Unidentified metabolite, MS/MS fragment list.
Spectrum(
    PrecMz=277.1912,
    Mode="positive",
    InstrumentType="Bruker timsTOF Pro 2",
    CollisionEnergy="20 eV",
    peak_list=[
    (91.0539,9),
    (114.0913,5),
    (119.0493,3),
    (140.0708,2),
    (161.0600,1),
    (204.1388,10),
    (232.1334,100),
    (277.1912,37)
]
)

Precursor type [M+H]+; M(neutral) = 277.1912 - 1.0073 = 276.1839 Da.
Within 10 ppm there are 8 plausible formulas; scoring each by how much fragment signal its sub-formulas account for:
C16H24N2O2 +0.5 ppm, 93%
C9H24N8S -2.0 ppm, 0%
C13H25FN2O3 -3.6 ppm, 4%
C11H25ClN6 +3.6 ppm, 8%
C9H21FN8O +6.1 ppm, 18%
Formula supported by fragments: C16H24N2O2, +0.5 ppm, RDBE 6.
Working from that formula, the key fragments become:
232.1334 C14H18NO2+, loss of dimethylamine or ethylamine (C2H7N)
204.1388 C13H18NO+, loss of C3H7NO
119.0493 C8H7O+, loss of C8H18N2O
114.0913 C6H12NO+, loss of C10H13NO
91.0539 C7H7+, loss of C9H18N2O2; benzyl/tropylium
Matched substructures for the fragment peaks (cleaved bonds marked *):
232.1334 *Cc1ccc(C(=O)N2CCOCC(C)C2)cc1
119.0493 *Cc1ccc(C(*)=O)cc1
114.0913 *N1CCOCC(C)C1
91.0539 *Cc1ccc(*)cc1
The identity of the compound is CC1COCCN(C(=O)c2ccc(CN(C)C)cc2)C1, formula C16H24N2O2.
